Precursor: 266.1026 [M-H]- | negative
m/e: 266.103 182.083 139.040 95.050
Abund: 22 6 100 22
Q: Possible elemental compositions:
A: C7H18N5O4P (+0.9 ppm), C13H17NO5 (-3.0 ppm), C10H18FNO6 (-7.3 ppm); 15 CHNOPSFCl formulas within 10 ppm
Q: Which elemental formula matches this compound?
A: C13H17NO5
Q: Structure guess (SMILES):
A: Cc1cc(C)c(C(=O)N2CCOC(CC(=O)O)C2)o1
Q: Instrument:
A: Bruker timsTOF Pro 2
Q: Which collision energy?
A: 20 eV
Q: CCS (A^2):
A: 173.3
